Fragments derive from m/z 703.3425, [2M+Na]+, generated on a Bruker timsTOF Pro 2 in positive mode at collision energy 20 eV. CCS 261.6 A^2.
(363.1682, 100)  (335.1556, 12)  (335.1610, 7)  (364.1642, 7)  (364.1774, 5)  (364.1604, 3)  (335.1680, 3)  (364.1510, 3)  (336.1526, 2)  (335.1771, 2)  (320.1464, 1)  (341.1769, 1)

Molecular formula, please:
C16H20N8O
SMILES:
C#CCCC1(CCC(=O)NCc2nnc3ccc(N(C)C)nn23)N=N1
